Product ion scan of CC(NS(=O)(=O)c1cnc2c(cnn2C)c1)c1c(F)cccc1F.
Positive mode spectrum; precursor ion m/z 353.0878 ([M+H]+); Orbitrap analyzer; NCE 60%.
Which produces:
strong (>30%): 133.0640 213.0455
medium (5-30%): 105.0452 121.0452 [C8H6F+] 132.0561 [C7H6N3+] 134.0598 134.0719 140.0282 [C5H6N3S+] 141.0518 150.0668 156.0627 [C8H8F2N+] 165.0542
